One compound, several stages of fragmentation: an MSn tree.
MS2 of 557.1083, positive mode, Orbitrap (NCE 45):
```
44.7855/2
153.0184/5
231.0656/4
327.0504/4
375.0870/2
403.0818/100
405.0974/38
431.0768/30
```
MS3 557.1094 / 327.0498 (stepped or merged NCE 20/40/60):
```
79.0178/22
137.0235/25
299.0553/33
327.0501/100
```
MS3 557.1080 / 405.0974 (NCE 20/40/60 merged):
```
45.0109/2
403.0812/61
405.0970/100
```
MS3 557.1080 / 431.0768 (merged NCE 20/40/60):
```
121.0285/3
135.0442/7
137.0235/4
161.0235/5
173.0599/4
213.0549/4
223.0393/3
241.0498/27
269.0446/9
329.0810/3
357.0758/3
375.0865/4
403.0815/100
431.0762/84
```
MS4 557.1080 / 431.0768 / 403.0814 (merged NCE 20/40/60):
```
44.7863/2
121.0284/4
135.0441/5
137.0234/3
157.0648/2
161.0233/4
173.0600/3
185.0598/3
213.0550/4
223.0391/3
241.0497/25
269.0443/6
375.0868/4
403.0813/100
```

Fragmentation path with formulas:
C30H21O11+, minus C13H10O4 gives C17H11O7+
C30H21O11+, minus C7H4O4 gives C23H17O7+
C30H21O11+, minus C6H6O3 gives C24H15O8+, minus CO gives C23H15O7+
adduct	[M+H]+
formula	C30H20O11
class	Flavonoids / Biflavonoids and polyflavonoids
smiles	O=C1c2c(O)cc(O)cc2OC(c2ccc(O)c(O)c2)C1c1c(O)cc(O)c2c(=O)cc(-c3ccc(O)cc3)oc12
name	3'-Hydroxy-Volkensiflavon
reported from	Garcinia nervosa
